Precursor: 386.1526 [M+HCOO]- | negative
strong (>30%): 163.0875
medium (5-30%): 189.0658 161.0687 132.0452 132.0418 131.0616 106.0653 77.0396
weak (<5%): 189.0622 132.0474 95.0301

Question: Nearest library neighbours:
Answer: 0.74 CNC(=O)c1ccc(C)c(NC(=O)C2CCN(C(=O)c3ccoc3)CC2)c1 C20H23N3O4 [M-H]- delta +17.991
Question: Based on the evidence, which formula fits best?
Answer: C19H20FN3O2
Question: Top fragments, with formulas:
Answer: 189.0658 C10H9N2O2-, 163.0875 C9H11N2O-, 77.0396 C6H5-
Question: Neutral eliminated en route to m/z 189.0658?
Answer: C10H12FNO2
Question: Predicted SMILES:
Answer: O=C(CNC(=O)NC1CC1c1cccc(F)c1)NCc1ccccc1
Question: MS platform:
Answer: Bruker timsTOF Pro 2
Question: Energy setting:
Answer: 60 eV
Question: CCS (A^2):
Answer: 193.3
